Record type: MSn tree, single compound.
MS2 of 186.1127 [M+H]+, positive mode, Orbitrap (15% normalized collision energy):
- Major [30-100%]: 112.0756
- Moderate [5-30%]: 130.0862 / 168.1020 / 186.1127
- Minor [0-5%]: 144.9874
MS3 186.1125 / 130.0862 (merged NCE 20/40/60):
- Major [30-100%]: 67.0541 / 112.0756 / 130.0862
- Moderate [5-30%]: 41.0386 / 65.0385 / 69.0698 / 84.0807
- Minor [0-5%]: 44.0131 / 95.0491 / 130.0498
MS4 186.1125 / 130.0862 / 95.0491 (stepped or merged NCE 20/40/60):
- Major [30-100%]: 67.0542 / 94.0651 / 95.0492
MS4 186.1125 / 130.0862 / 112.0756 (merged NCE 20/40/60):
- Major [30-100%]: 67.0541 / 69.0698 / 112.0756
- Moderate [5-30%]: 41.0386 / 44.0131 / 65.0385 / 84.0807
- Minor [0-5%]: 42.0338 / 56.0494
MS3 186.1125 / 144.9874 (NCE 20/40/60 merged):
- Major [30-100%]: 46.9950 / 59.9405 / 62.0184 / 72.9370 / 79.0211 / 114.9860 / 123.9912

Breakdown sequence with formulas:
C9H16NO3+, minus C3H4O gives C6H12NO2+, minus H5NO gives C6H7O+
C9H16NO3+, minus C3H4O gives C6H12NO2+, minus H2O gives C6H10NO+
1. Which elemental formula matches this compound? C9H15NO3
2. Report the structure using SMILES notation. CCC(=O)NC1CCC(C(=O)O)C1
